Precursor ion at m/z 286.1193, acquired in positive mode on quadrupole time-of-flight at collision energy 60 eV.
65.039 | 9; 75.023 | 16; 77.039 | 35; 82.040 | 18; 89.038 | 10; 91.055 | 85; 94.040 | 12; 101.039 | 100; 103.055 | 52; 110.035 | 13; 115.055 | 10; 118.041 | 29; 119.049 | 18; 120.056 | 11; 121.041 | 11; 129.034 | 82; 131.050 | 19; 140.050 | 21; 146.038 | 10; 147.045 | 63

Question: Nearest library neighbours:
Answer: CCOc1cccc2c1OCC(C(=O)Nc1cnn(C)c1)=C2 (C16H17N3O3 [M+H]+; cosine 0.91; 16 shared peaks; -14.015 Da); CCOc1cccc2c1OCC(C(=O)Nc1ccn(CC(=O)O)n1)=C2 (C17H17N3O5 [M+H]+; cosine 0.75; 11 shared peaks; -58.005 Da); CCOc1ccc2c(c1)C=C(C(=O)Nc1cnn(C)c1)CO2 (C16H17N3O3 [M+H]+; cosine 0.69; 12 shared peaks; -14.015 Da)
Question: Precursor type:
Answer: [M+H]+
Question: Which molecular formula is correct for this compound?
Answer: C15H15N3O3
Question: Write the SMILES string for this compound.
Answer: CCOc1cccc2c1OCC(C(=O)Nc1cn[nH]c1)=C2
